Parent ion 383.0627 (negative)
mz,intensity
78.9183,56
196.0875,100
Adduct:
[M-H]-
Monoisotopic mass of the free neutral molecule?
384.0698
From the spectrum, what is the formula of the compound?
C17H17BrN6
Which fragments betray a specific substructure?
78.9183 = bromide
Can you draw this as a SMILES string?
Cc1nc2nc(NC3CN(c4cnccn4)C3)ccc2c(C)c1Br
Compound:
6-bromo-5,7-dimethyl-N-[1-(pyrazin-2-yl)azetidin-3-yl]-1,8-naphthyridin-2-amine
Instrument:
Orbitrap ID-X
CE:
NCE 20
